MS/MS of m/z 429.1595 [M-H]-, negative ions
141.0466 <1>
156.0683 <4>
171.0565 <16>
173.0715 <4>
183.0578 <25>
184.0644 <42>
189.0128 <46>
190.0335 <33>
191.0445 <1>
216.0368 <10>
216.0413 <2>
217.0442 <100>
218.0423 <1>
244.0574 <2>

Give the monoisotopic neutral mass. 430.1675. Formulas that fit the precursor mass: C21H26N4O4S (-1.6 ppm), C12H28FN8O4PS (-1.9 ppm), C16H30O13 (-4.3 ppm), C21H26ClF3N2O2 (+7.6 ppm), C25H23FN4S (+9.4 ppm); 183 CHNOPSFCl formulas within 10 ppm. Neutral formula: C21H26N4O4S. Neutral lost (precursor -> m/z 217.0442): C10H16N2O3. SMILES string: COC1(C(C)NC(=O)Nc2nc(-c3ccc4c(c3)CCC(=O)N4)cs2)CCOCC1. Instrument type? Bruker timsTOF Pro 2. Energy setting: 60 eV. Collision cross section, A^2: 217.5.
